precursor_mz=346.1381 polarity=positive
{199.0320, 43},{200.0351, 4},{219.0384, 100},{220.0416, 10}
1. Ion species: [M+H]+
2. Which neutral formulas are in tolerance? C15H18F3N3O3 (+2.3 ppm), C13H29ClNO3PS (+4.0 ppm), C17H19N3O5 (-4.8 ppm), C18H17F2N3O2 (+5.6 ppm), C23H20ClN (+6.9 ppm); 66 CHNOPSFCl formulas within 10 ppm
3. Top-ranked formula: C15H18F3N3O3
4. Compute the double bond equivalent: 7
5. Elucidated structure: COc1cc(C(F)(F)F)ncc1NC(=O)N1CCOCC1C1CC1
6. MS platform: Bruker timsTOF Pro 2
7. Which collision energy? 40 eV
8. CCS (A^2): 179.8
